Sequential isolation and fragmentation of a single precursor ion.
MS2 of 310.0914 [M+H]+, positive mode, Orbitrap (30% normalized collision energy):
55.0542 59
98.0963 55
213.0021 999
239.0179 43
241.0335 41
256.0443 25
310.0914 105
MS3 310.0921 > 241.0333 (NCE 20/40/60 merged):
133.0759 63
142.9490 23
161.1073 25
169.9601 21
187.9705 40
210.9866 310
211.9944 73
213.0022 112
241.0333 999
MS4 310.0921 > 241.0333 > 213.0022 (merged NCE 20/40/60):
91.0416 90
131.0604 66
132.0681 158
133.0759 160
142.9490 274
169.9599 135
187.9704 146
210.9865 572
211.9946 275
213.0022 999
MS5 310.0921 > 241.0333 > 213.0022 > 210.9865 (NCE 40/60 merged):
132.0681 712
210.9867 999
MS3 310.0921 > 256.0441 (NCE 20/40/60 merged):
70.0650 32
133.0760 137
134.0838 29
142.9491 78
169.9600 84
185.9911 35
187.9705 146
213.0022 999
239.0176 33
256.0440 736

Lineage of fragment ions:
C14H21BrN3+ -(C4H7N)-> C10H14BrN2+ -(C2H4)-> C8H10BrN2+ -(H2)-> C8H8BrN2+
C14H21BrN3+ -(C4H6)-> C10H15BrN3+
Question: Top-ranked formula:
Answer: C14H20BrN3
Question: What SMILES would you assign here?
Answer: Cc1nc(N2CCN(CC3CC3)CC2)ccc1Br
